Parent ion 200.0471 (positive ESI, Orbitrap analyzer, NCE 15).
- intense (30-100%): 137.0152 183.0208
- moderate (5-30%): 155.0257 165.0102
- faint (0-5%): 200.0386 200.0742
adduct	[M+H]+
neutral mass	199.0400
precursor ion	C9H11ClNO2+
neutral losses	H3N (ammonia) to 183.0208
formula	C9H10ClNO2
groups	carboxylic acid; primary amine; benzene ring; aryl chloride
smiles	CC(N)(C(=O)O)c1ccc(Cl)cc1
